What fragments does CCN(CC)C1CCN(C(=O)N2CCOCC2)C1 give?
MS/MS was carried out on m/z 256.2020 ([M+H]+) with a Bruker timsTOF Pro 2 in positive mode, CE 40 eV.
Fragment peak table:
70.029:47 [C3H4NO+]
78.034:7 [C5H4N+]
85.040:13 [C3H5N2O+]
86.096:6 [C5H12N+]
96.044:26 [C5H6NO+]
98.097:13 [C6H12N+]
113.072:10 [C5H9N2O+]
114.055:72 [C5H8NO2+]
126.128:19 [C8H16N+]
141.103:100 [C7H13N2O+]
169.134:38 [C9H17N2O+]
183.114:8 [C9H15N2O2+]
CCS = 157.3
